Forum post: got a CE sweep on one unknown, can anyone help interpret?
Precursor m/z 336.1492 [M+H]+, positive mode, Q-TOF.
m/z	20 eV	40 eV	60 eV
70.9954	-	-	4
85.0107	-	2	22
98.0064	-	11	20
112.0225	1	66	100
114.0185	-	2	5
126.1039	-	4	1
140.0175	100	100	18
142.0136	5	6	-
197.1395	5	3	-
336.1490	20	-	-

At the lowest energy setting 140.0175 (C6H6NOS+) is the base peak; at the highest, 112.0225 (C5H6NS+) is.
What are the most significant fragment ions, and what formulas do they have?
140.0175 C6H6NOS+, 112.0225 C5H6NS+, 98.0064 C4H4NS+
Write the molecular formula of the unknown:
C15H21N5O2S
Resolved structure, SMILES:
CC(C)c1n[nH]c(C2CN(C(=O)CCc3cscn3)CCO2)n1
